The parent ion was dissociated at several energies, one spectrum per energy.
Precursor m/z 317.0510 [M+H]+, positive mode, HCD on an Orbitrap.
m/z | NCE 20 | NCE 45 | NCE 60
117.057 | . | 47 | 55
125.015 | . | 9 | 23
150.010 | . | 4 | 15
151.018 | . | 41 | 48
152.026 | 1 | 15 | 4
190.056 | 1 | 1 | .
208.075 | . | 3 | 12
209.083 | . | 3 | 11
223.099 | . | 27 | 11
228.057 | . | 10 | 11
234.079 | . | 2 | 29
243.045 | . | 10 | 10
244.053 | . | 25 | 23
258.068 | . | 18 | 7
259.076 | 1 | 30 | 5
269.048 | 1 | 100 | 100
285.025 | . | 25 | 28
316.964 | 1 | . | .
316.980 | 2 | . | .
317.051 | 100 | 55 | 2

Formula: C16H13ClN2OS
Smiles: c1[nH]c(=S)n(-c2ccccc2OC)c1-c1ccc(Cl)cc1
